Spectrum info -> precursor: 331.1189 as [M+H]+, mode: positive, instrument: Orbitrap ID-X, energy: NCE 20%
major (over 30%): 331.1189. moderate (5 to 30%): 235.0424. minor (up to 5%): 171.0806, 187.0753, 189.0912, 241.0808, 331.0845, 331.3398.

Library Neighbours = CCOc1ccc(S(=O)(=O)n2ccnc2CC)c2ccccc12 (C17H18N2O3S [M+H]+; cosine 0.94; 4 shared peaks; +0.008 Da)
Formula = C19H14N4O2
Precursor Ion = C19H15N4O2+
Rdbe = 15
Groups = amide; benzene ring; pyridine
Smiles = Cc1cc(-c2nc3ncccc3o2)ccc1NC(=O)c1cccnc1
Name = N-[2-methyl-4-([1,3]oxazolo[4,5-b]pyridin-2-yl)phenyl]pyridine-3-carboxamide
